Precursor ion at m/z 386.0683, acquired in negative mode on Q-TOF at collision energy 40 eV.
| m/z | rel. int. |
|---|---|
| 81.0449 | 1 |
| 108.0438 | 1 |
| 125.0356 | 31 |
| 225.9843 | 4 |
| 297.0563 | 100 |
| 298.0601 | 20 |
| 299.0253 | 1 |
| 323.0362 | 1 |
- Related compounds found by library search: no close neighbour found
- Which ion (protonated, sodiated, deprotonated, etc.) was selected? [M+HCOO]-
- Formula: C15H17Cl2N3O2
- Structure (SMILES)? CC1c2cc(Cl)c(Cl)cc2CCN1C(=O)C1(NC(N)=O)CC1
- State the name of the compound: [1-(6,7-dichloro-1-methyl-1,2,3,4-tetrahydroisoquinoline-2-carbonyl)cyclopropyl]urea
